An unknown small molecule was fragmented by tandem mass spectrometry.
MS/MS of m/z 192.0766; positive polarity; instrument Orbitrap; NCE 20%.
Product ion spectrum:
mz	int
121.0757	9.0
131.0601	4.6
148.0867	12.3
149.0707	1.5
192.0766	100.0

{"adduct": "[M+H]+", "neutral_mass": "191.0695", "precursor_ion": "C9H10N3O2+", "fragments": "148.0867 C8H10N3+; 131.0601 C8H7N2+", "neutral_losses": "CO2 (carbon dioxide) to 148.0867", "formula": "C9H9N3O2", "groups": "carboxylic acid, pyridine, pyrazole", "smiles": "Cc1cnc2nn(CC(=O)O)cc2c1"}
